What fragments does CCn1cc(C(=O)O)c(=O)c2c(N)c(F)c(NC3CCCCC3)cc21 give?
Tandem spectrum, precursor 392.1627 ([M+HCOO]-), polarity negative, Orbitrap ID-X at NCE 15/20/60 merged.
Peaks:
- 44.9978|0.37
- 191.0497|0.05
- 197.0589|0.11
- 202.0418|0.02
- 210.0668|0.11
- 220.0887|0.03
- 230.0727|0.08
- 244.0885|0.05
- 253.1214|0.03
- 272.1198|0.02
- 274.1355|0.06
- 302.1664|0.02
- 346.1557|1.00
